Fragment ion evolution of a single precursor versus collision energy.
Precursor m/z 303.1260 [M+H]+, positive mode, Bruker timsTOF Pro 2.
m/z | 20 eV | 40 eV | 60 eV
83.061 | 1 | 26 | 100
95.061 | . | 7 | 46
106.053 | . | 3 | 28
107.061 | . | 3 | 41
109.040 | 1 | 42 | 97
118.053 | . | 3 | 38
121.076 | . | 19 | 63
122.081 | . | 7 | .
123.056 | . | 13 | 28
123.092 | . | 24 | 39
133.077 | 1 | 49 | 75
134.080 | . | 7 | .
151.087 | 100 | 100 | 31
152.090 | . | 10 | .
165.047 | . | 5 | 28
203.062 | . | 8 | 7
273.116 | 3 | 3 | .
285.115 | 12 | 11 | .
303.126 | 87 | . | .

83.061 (C4H7N2+) becomes the base peak at high energy, while 151.087 (C8H11N2O+) holds that role at low energy.
What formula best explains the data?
C15H15FN4O2
Annotation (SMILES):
Cn1ccnc1C1OCCC1Nc1nc2cc(F)ccc2o1
